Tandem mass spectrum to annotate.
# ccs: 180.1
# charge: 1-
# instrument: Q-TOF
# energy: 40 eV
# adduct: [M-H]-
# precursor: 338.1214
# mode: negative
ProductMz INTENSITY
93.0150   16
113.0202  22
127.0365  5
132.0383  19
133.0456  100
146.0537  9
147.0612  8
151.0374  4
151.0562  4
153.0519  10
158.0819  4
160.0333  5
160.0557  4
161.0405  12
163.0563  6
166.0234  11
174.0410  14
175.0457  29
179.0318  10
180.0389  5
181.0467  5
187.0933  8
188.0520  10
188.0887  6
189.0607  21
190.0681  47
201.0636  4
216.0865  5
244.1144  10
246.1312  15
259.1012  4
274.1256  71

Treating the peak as [M-H]- leaves a neutral of 338.1214 + 1.0073 = 339.1287 Da.
53 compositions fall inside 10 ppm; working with C17H19F2NO4 (+1.4 ppm; RDBE 8).
Top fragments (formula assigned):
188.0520 C11H7FNO-, loss of C6H11FO3
179.0318 C10H5F2O-, loss of C7H13NO3
166.0234 C9H4F2O-, loss of C8H14NO3
161.0405 C10H6FO-, loss of C7H12FNO3
153.0519 C9H7F2-, loss of C8H11NO4
133.0456 C9H6F-, loss of C8H12FNO4
132.0383 C9H5F-, loss of C8H13FNO4
113.0202 C6H3F2-, loss of C11H15NO4
93.0150 C6H2F-, loss of C11H16FNO4
Parts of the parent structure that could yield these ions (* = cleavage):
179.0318 *C(=O)C1CC1c1ccc(F)cc1F
153.0519 *C1CC1c1ccc(F)cc1F
113.0202 *c1ccc(F)cc1F
Confirmed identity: 2-{1-[2-(2,4-difluorophenyl)cyclopropyl]-N-(oxan-4-yl)formamido}acetic acid, C17H19F2NO4, O=C(O)CN(C(=O)C1CC1c1ccc(F)cc1F)C1CCOCC1
